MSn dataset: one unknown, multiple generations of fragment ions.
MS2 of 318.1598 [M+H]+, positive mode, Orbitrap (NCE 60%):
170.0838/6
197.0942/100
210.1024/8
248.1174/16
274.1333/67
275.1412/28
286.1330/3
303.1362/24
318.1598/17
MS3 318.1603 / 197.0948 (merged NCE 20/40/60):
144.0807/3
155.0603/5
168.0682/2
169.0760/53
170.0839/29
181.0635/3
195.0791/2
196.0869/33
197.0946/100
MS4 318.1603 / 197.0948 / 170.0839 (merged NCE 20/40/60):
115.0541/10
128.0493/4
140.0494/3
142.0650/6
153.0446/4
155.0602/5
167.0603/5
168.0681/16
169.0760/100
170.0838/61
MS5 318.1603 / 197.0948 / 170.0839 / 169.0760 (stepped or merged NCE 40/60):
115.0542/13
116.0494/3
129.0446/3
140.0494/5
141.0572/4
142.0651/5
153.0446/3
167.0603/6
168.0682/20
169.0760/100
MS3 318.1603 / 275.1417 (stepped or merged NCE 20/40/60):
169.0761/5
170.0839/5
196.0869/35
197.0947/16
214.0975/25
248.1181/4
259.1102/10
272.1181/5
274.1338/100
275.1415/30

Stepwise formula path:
C20H20N3O+, minus C8H9O gives C12H11N3+, minus CHN gives C11H10N2+, minus H gives C11H9N2+
C20H20N3O+, minus C2H3O gives C18H17N3+
MolecularFormula: C20H19N3O
Structure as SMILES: c1cc(OC)ccc1N1C(C)=Nc2ccc(C)c3nc(C)cc1c23
